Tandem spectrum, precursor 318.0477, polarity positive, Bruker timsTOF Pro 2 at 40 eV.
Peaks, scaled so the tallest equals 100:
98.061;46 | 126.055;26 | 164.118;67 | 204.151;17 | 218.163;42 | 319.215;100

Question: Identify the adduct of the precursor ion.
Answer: [M+H]+
Question: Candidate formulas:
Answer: C10H12FN5O2S2 (-3.9 ppm), C12H15NO5S2 (+4.0 ppm), C7H13F2N5O3S2 (-7.5 ppm), C17H13Cl2NO (+9.5 ppm); 70 CHNOPSFCl formulas within 10 ppm
Question: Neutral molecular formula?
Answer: C12H15NO5S2
Question: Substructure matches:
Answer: carboxylic acid; amide; sulfone; thiophene
Question: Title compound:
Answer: 5-[(1,1-dioxo-1lambda6-thiolan-3-yl)(ethyl)carbamoyl]thiophene-2-carboxylic acid
Question: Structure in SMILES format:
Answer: CCN(C(=O)c1ccc(C(=O)O)s1)C1CCS(=O)(=O)C1
